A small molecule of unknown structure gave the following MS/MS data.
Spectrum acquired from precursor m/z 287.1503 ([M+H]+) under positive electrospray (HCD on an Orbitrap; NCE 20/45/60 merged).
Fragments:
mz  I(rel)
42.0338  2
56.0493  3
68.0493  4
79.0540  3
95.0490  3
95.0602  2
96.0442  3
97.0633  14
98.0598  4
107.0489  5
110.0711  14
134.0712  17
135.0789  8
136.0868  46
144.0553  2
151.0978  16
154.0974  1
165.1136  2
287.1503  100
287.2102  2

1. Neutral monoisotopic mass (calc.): 286.1430
2. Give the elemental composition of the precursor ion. C15H19N4O2+
3. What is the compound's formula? C15H18N4O2
4. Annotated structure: Cc1nc2n(n1)CC(NC(=O)COc1ccccc1)CC2
